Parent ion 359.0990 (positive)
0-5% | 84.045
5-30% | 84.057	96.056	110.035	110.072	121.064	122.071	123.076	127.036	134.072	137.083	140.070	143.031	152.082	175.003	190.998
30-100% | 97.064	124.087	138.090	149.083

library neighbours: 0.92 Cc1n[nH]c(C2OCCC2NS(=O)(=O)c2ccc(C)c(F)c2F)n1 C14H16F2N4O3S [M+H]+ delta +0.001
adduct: [M+H]+
candidate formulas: C14H16F2N4O3S (+1.7 ppm), C11H14F4N4O5 (+4.7 ppm), C19H16F2N2OS (-9.5 ppm); 124 CHNOPSFCl formulas within 10 ppm
formula: C14H16F2N4O3S
rdbe: 8
smiles: Cc1n[nH]c(C2OCCC2NS(=O)(=O)c2cc(F)c(C)cc2F)n1
instrument: Bruker timsTOF Pro 2
collision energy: 40 eV
ccs: 175.1
